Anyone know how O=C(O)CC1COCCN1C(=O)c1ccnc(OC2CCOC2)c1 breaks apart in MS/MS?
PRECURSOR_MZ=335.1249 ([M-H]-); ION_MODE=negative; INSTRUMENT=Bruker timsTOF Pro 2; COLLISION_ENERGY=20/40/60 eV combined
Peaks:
m/z RA Ion
291.1350 100 C15H19N2O4-
335.1251 43 C16H19N2O6-
164.0723 33 C9H10NO2-
93.0227 32 C5H3NO-
233.0936 12 C12H13N2O3-
94.0305 5 C5H4NO-
CCS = 178.2
